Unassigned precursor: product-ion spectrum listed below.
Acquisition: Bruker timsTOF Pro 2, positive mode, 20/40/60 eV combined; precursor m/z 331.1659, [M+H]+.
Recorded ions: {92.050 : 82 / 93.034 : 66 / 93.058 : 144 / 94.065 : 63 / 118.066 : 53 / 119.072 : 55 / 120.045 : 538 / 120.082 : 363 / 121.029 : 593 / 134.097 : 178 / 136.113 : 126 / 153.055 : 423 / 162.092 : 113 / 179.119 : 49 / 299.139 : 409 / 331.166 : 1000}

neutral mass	330.1580
precursor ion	C18H23N2O4+
fragments	299.139 C17H19N2O3+; 153.055 C8H9O3+; 136.113 C9H14N+; 134.097 C9H12N+; 121.029 C7H5O2+; 120.082 C8H10N+; 120.045 C7H6NO+; 93.058 C6H7N+
neutral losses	CH4O (methanol) to 299.139
formula	C18H22N2O4
rdbe	9
groups	ester; amide; methoxy; pyridine; furan
name	methyl 2-methyl-5-{[3-methyl-2-(pyridin-4-yl)butanamido]methyl}furan-3-carboxylate
smiles	COC(=O)c1cc(CNC(=O)C(c2ccncc2)C(C)C)oc1C
